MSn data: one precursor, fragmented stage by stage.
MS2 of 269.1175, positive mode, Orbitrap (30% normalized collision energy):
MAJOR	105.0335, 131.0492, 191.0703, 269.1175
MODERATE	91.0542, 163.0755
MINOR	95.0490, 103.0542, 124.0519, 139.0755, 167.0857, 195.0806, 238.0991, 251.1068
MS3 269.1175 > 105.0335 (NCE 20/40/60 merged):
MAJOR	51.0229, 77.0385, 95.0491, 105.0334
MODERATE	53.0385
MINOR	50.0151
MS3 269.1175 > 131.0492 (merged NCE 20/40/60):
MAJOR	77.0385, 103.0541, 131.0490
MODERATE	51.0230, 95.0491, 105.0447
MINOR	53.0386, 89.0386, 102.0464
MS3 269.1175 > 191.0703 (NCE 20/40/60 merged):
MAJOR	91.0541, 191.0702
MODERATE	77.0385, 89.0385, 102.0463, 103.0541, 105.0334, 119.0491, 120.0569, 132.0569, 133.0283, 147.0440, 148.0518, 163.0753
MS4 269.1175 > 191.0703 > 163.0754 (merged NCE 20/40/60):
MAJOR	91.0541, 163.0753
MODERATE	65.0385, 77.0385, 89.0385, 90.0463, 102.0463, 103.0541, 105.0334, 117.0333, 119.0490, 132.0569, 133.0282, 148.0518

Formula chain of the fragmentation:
C17H17O3+ -(C10H12O2)-> C7H5O+
C17H17O3+ -(C8H10O2)-> C9H7O+
C17H17O3+ -(C6H6)-> C11H11O3+ -(CO)-> C10H11O2+
Adduct	[M+H]+
Formula	C17H16O3
Smiles	c1(OC)cc(C=CC(=O)c2ccccc2)ccc1OC
Name	3,4-Dimethoxychalcone
